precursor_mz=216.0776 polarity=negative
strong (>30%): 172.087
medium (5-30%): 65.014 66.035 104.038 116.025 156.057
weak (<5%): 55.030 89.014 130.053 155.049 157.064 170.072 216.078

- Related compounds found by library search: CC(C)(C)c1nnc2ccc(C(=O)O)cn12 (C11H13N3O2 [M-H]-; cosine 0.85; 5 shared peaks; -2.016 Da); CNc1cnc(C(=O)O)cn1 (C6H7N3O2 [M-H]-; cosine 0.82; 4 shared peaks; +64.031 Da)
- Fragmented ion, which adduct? [M-H]-
- Exact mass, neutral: 217.0851
- Top-ranked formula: C11H11N3O2
- Write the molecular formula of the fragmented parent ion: C11H10N3O2-
- Losses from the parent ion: CO2 (carbon dioxide) to 172.087
- Molecular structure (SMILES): Cn1ncc2c(C(=O)O)cc(C3CC3)nc21
- Instrument: Orbitrap ID-X, MSn scans merged into one pseudo-MS2
- Collision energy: NCE 20/30/40/60 merged
